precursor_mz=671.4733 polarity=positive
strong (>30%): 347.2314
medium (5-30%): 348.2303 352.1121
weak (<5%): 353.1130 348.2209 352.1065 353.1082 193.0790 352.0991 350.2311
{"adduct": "[2M+Na]+", "neutral_mass": "324.2413", "formula": "C18H32N2O3", "fragments": "347.2314 C18H32N2NaO3+", "groups": "amide, piperidine", "smiles": "CCCC(=O)N1CCC(NC(=O)C(CC)OC2CCCC2)CC1", "instrument": "Bruker timsTOF Pro 2", "collision_energy": "40 eV", "ccs": "266.0"}
